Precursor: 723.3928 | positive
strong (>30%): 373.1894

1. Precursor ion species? [2M+Na]+
2. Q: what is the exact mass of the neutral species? 350.2006
3. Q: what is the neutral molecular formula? C19H27FN2O3
4. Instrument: Bruker timsTOF Pro 2
5. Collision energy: 20 eV
6. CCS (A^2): 254.8
